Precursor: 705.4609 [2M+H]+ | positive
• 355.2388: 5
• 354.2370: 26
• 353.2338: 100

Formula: C21H28N4O
Instrument: Bruker timsTOF Pro 2
Collision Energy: 20 eV
Ccs: 265.8
